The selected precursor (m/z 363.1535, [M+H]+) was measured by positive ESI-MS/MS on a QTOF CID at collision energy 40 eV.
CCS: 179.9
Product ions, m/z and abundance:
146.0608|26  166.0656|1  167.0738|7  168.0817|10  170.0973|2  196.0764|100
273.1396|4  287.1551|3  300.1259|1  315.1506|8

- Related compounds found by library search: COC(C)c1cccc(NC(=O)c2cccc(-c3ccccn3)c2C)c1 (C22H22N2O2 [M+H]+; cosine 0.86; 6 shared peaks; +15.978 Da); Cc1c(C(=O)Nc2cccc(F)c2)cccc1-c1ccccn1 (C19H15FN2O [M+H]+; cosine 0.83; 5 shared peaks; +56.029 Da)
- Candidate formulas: C17H17F3N6 (-1.3 ppm), C14H24ClFN6S (+1.8 ppm), C22H22N2OS (+2.6 ppm), C11H19F5N6O2 (-7.6 ppm), C12H17F3N8O2 (+9.8 ppm); 91 CHNOPSFCl formulas within 10 ppm
- Provide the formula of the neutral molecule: C22H22N2OS
- Can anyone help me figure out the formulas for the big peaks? 196.0764 C13H10NO+, 168.0817 C12H10N+, 146.0608 C9H8NO+
- In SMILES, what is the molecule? CSCc1cccc(NC(=O)c2cccc(-c3ccccn3)c2C)c1C
